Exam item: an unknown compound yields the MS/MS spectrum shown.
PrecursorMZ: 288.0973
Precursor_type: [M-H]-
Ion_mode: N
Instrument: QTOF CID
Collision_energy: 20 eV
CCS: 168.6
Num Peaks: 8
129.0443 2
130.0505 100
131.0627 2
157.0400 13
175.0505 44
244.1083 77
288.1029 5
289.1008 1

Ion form [M-H]-; neutral M computed as 288.0973 + 1.0073 = 289.1046.
A 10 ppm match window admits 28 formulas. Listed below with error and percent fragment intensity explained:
C8H16N7O3P -2.2 ppm, 99%
C10H19F3NO3P -3.1 ppm, 99%
C14H15N3O4 -5.8 ppm, 98%
C7H21ClN5O3P -8.6 ppm, 93%
Tied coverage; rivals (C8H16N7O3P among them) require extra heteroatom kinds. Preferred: C14H15N3O4, -5.8 ppm, RDBE 9.
Candidate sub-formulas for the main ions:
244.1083 C13H14N3O2-, loss of carbon dioxide (CO2)
157.0400 C9H5N2O-, loss of C5H9NO3
130.0505 C5H8NO3-, loss of C9H6N2O
Which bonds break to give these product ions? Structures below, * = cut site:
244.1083 *C1COCCN1C(=O)Cc1c[nH]c2ncccc12
157.0400 *C(=O)Cc1c[nH]c2ncccc12
130.0505 *N1CCOCC1C(=O)O
The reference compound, O=C(O)C1COCCN1C(=O)Cc1c[nH]c2ncccc12, has the formula C14H15N3O4.
